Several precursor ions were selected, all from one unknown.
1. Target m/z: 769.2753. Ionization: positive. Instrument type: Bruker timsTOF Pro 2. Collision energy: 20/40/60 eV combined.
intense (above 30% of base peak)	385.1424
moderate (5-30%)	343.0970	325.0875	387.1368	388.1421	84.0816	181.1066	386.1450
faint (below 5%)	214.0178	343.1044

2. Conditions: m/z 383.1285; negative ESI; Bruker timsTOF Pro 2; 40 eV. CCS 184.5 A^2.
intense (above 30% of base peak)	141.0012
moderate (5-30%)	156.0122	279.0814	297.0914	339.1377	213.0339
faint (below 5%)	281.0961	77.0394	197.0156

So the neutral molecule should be 384.1340 from 769.2753 as [2M+H]+, 384.1358 from 383.1285 as [M-H]-.
Give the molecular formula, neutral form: C17H24N2O6S. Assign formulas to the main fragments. from the [2M+H]+ precursor, 385.1424 C17H25N2O6S+; 214.0178 C8H8NO4S+; 84.0816 C5H10N+. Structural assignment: CC(C)OC1CCN(C(=O)CNS(=O)(=O)c2ccc(C(=O)O)cc2)CC1.
